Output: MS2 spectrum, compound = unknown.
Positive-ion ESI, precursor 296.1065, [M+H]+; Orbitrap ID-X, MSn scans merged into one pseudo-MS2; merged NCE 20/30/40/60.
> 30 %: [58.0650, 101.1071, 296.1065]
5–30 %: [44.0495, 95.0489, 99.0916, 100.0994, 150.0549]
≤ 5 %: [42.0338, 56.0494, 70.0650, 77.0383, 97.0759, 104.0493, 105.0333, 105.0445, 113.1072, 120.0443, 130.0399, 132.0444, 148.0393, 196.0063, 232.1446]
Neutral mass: 295.0991
Precursor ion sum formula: C13H18N3O3S+
Label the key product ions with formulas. 120.0443 C7H6NO+; 104.0493 C7H6N+; 101.1071 C5H13N2+; 100.0994 C5H12N2+; 99.0916 C5H11N2+; 70.0650 C4H8N+; 58.0650 C3H8N+; 44.0495 C2H6N+
Fragment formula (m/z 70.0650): C4H8N+
From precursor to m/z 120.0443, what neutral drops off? C6H12N2O2S
List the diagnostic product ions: 77.0383 = phenyl
What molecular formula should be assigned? C13H17N3O3S
Degrees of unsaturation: 7
Structural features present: tertiary amine; sulfonamide; benzene ring; piperazine
Structural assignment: CN1CCN(S(=O)(=O)Cc2noc3ccccc23)CC1
